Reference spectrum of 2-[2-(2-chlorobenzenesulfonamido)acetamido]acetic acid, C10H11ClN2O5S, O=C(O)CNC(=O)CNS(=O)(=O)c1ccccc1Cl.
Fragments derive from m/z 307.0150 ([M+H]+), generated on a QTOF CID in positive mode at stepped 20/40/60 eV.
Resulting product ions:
ProductMz: 111.000 203.988 174.962 75.023 261.010 139.006 76.039 74.015 233.015 158.967 231.984
I: 100 64 45 19 18 12 8 5 3 3 3
label: [C6H4Cl+] [C7H7ClNO2S+] [C6H4ClO2S+] [C6H3+] [C9H10ClN2O3S+] - [C2H6NO2+] [C6H2+] [C8H10ClN2O2S+] [C6H4ClOS+] [C8H7ClNO3S+]
